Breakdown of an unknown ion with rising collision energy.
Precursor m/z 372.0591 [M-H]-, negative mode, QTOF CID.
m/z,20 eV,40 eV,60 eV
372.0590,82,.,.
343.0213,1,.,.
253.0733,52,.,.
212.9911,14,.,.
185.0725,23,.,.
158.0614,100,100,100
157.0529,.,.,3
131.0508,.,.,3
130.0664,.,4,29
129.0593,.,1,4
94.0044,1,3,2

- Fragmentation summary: 185.0725 C11H9N2O-
- So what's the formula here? C16H15N5O2S2
- Annotated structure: O=c1ccn(-c2cccc(C)c2)nc1C(=O)Nc1nnc(SCC)s1
- What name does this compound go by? N-[5-(ethylsulfanyl)-1,3,4-thiadiazol-2-yl]-1-(3-methylphenyl)-4-oxo-1,4-dihydropyridazine-3-carboxamide
